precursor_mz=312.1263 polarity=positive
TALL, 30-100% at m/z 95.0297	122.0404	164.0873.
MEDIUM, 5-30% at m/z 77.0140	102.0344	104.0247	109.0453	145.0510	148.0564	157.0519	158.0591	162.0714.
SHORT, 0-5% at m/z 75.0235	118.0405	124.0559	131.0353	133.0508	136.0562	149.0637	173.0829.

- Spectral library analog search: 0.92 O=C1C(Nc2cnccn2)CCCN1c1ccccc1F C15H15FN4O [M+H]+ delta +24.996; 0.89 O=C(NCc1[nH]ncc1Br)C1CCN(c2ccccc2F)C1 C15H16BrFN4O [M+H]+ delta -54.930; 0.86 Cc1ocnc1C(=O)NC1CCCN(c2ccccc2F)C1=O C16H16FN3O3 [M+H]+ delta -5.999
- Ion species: [M+H]+
- what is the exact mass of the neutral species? 311.1182
- What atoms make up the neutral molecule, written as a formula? C16H14FN5O
- Ion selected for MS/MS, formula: C16H15FN5O+
- Note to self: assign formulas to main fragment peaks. 164.0873 C10H11FN+, 162.0714 C10H9FN+, 158.0591 C10H8NO+, 122.0404 C7H5FN+, 104.0247 C5H2N3+, 102.0344 C7H4N+, 95.0297 C6H4F+, 77.0140 C4HN2+
- Anything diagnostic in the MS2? 109.0453 = fluorobenzyl
- Substructure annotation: lactam; nitrile; benzene ring; aryl fluoride
- Name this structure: 5-{[1-(2-fluorophenyl)-2-oxopiperidin-3-yl]amino}pyrazine-2-carbonitrile
- Candidate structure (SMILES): N#Cc1cnc(NC2CCCN(c3ccccc3F)C2=O)cn1
- Instrument: Bruker timsTOF Pro 2
- Energy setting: 60 eV
- CCS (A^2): 175.3
